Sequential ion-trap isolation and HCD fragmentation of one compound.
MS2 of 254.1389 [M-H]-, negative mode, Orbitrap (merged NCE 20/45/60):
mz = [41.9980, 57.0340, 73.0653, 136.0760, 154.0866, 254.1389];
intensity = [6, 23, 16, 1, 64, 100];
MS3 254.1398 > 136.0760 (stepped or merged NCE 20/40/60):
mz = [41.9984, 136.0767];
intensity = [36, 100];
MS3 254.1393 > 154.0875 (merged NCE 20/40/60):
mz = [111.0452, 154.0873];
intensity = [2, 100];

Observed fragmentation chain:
C13H20NO4- -(C5H10O3)-> C8H10NO-
C13H20NO4- -(C5H8O2)-> C8H12NO2-
- State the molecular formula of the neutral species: C13H21NO4
- Tentative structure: CC(C)(C)OC(=O)N1CC2CCCC2(C(=O)O)C1
